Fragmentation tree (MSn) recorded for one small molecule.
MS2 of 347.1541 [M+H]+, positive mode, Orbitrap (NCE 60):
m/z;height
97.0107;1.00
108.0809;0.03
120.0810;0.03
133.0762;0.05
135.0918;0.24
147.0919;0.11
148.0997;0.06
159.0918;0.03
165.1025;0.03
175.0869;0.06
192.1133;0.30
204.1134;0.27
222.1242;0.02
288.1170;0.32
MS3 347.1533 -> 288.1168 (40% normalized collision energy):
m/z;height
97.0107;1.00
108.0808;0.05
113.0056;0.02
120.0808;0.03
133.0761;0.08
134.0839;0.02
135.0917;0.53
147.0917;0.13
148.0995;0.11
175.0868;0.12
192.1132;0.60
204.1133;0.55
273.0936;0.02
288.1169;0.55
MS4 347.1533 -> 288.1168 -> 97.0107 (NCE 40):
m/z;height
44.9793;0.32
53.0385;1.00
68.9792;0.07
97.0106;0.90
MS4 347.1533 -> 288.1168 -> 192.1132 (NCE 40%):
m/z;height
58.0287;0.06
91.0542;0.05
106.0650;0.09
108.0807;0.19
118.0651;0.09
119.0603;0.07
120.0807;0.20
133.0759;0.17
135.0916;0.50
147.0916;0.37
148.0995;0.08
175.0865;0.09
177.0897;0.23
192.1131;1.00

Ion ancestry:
C17H23N4O2S+ -(C2H5NO)-> C15H18N3OS+ -(C10H13N3O)-> C5H5S+
C17H23N4O2S+ -(C2H5NO)-> C15H18N3OS+ -(C5H4S)-> C10H14N3O+
FORMULA	C17H22N4O2S
SMILES	O=C(CN1CCc2[nH]cnc2C12CCOCC2)NCc1cccs1
